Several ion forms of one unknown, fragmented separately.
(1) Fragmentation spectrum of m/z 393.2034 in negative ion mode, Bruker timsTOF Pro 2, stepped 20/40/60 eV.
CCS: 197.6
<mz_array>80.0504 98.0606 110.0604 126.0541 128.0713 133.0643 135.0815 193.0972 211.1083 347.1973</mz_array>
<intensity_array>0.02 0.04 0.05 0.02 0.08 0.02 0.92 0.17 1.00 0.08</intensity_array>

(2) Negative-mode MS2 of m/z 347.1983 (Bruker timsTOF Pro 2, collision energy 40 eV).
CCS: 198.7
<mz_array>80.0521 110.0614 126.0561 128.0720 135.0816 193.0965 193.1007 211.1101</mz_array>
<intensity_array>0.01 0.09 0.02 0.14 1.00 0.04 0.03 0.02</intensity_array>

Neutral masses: 348.2052 from 393.2034 as [M+HCOO]-, 348.2056 from 347.1983 as [M-H]-.
Molecular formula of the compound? C19H28N2O4
Q: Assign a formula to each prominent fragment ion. from the [M-H]- precursor, 193.0965 C10H13N2O2-, 135.0816 C9H11O-, 128.0720 C6H10NO2-, 110.0614 C6H8NO-
Give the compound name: 4-{[3-(2,3,5-trimethylphenoxy)propanamido]methyl}oxane-4-carboxamide
Molecular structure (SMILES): Cc1cc(C)c(C)c(OCCC(=O)NCC2(C(N)=O)CCOCC2)c1
